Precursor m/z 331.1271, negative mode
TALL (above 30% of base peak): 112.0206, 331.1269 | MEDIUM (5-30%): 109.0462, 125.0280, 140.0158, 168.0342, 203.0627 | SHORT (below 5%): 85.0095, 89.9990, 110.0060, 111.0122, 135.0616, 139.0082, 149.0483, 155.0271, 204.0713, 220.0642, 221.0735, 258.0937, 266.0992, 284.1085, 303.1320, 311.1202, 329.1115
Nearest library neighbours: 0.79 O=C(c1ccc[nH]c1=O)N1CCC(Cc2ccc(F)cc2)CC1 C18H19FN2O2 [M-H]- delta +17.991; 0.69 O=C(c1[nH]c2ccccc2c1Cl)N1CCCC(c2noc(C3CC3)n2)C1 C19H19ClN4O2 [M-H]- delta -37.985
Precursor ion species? [M-H]-
Elemental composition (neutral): C18H18F2N2O2
Annotated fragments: 221.0735 C11H10FN2O2-, 203.0627 C11H8FN2O-, 168.0342 C7H5FN2O2-, 155.0271 C6H4FN2O2-, 140.0158 C6H3FNO2-, 125.0280 C6H4FNO-, 112.0206 C5H3FNO-, 109.0462 C7H6F-
Which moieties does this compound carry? amide, benzene ring, pyridine, piperidine, aryl fluoride
Give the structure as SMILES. O=C(c1cc(F)cnc1O)N1CCC(Cc2cccc(F)c2)CC1
Instrument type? Bruker timsTOF Pro 2
Collision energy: 40 eV
Collision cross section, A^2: 183.2
